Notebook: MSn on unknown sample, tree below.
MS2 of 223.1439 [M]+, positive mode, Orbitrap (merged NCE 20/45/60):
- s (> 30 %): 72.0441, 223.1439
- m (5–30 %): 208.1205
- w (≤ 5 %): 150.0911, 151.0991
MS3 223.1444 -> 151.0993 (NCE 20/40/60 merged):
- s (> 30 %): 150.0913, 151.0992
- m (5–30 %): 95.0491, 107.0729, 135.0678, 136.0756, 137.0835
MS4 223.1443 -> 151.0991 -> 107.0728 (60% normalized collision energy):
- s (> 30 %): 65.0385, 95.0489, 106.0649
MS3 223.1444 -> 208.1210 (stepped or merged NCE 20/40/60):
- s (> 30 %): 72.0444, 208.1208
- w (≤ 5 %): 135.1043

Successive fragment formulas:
C12H19N2O2+ -(C3H6NO)-> C9H13NO+ -(C2H4O)-> C7H9N+
C12H19N2O2+ -(CH3)-> C11H16N2O2+
State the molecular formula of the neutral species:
C12H19N2O2+
Class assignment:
Benzene and substituted derivatives / Phenoxy compounds
What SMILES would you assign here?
CN(C)C(=O)Oc1cccc([N+](C)(C)C)c1
Exam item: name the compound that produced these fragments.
Neostigmine
